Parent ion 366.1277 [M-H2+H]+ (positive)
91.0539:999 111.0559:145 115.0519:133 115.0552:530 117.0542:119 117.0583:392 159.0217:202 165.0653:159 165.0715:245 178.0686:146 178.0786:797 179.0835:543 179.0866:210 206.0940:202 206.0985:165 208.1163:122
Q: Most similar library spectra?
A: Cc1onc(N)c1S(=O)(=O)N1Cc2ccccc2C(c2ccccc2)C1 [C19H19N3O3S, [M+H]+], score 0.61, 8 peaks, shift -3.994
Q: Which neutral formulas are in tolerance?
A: C11H23FN7O2PS (+1.4 ppm), C20H21N3O2S (+1.7 ppm), C13H18FN9OS (+5.9 ppm), C13H21F3N5O2P (-6.6 ppm), C14H26NO8P (-9.6 ppm); 86 CHNOPSFCl formulas within 10 ppm
Q: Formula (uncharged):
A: C20H21N3O2S
Q: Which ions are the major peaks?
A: 178.0786 C14H10+; 165.0715 C13H9+; 117.0583 C8H7N+; 115.0552 C9H7+; 91.0539 C7H7+
Q: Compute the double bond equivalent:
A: 12
Q: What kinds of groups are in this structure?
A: sulfonamide, benzene ring, pyrazole
Q: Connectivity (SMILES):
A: Cc1nn(C)cc1S(=O)(=O)N1Cc2ccccc2C(c2ccccc2)C1
Q: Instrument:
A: Bruker timsTOF Pro 2
Q: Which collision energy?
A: 60 eV
Q: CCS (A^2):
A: 175.2
